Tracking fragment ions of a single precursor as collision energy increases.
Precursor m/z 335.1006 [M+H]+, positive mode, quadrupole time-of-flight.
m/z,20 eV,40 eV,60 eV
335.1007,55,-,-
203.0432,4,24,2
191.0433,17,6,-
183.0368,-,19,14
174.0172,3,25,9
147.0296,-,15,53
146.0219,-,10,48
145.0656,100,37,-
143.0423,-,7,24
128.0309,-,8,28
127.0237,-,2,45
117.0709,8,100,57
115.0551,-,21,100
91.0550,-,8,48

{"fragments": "203.0432 C8H6F3N2O+; 191.0433 C7H6F3N2O+; 183.0368 C8H5F2N2O+; 174.0172 C7H3F3NO+; 147.0296 C6H4F3N+; 146.0219 C6H3F3N+; 128.0309 C6H4F2N+", "formula": "C17H13F3N2O2", "smiles": "O=C(NCCc1cc2ccccc2o1)c1ccc(C(F)(F)F)nc1"}
